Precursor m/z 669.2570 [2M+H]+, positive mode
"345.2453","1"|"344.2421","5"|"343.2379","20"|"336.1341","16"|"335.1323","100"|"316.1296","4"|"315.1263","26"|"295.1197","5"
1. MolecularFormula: C16H16F2N4O2
2. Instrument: Bruker timsTOF Pro 2
3. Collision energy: 20 eV
4. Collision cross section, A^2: 260.2
